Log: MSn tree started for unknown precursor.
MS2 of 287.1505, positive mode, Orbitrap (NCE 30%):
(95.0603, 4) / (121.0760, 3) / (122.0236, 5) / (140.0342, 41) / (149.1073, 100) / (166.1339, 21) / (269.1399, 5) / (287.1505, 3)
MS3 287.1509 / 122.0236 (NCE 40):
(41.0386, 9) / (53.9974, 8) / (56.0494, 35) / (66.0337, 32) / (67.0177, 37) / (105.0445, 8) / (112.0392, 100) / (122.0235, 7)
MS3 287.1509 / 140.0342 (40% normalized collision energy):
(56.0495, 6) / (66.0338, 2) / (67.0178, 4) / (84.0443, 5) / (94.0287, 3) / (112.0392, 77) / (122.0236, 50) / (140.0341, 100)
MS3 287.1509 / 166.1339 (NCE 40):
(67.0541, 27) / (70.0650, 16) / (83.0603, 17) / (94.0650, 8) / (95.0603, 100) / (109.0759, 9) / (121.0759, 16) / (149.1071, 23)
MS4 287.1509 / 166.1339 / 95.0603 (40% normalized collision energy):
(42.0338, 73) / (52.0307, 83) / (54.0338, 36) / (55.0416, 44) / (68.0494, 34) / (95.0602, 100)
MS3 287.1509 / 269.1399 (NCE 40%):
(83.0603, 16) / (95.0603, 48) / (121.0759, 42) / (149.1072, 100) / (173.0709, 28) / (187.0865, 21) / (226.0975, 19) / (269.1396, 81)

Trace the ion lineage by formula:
C15H19N4O2+, minus C9H15N3 gives C6H4NO2+
C15H19N4O2+, minus C6H3NO2 gives C9H16N3+, minus C4H9N gives C5H7N2+
C15H19N4O2+, minus H2O gives C15H17N4O+
{"adduct": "[M+H]+", "formula": "C15H18N4O2", "smiles": "Cn1nccc1C1CCCCN1C(=O)c1ccc[nH]c1=O"}
